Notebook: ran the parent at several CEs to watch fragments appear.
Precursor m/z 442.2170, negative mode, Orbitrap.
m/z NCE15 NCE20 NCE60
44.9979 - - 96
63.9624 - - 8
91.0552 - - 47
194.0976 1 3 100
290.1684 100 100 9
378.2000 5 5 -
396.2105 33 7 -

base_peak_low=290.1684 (C16H24N3S-); base_peak_high=194.0976 (C14H12N-)
{"adduct": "[M+HCOO]-", "fragments": "396.2105 C23H30N3OS-; 290.1684 C16H24N3S-; 194.0976 C14H12N-; 91.0552 C7H7-", "formula": "C23H31N3OS", "smiles": "CN(C)C1CCCCC1NC(=S)NC(c1ccccc1)C(O)c1ccccc1"}
